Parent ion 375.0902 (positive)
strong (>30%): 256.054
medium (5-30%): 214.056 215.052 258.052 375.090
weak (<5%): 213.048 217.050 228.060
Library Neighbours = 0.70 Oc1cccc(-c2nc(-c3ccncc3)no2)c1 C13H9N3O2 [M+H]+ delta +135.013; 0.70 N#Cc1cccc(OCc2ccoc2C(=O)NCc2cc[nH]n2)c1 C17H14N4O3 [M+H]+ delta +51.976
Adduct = [M+H]+
Neutral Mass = 374.0837
Candidate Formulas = C17H12F2N4O4 (+0.7 ppm), C11H17ClF6N2O3 (-0.7 ppm), C20H14N4O2S (-2.2 ppm); 154 CHNOPSFCl formulas within 10 ppm
Formula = C20H14N4O2S
Fragments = 256.054 C13H10N3OS+, 228.060 C12H10N3S+
Groups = amide, nitrile, benzene ring, imidazole, thiazole
Smiles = C(#N)c1ccc(OCC(=O)Nc2ccc(-c3cn4ccsc4n3)cc2)cc1
Instrument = Bruker timsTOF Pro 2
Collision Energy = 40 eV
Ccs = 181.1
